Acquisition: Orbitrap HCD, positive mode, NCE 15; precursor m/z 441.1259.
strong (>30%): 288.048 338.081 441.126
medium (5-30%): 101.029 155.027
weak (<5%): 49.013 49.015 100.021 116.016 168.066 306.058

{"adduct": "[M+H]+", "formula": "C18H24N4O5S2", "smiles": "CCn1cc(C(=O)Nc2cc(OC)cc(OC)c2)c(S(=O)(=O)N2CCSCC2)n1", "name": "N-(3,5-DIMETHOXYPHENYL)-1-ETHYL-3-(THIOMORPHOLINE-4-SULFONYL)-1H-PYRAZOLE-4-CARBOXAMIDE"}
